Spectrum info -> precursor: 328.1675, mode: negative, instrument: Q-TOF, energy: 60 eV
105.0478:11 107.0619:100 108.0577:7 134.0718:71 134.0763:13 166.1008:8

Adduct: [M-H]-
Candidate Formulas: C15H30ClF2NS (-2.4 ppm), C18H23N3O3 (+2.5 ppm), C13H21F2N7O (-8.5 ppm); 36 CHNOPSFCl formulas within 10 ppm
Formula: C18H23N3O3
Rdbe: 9
Smiles: COCc1cccc(CC(=O)N2CC(OC)CC2c2ncc[nH]2)c1
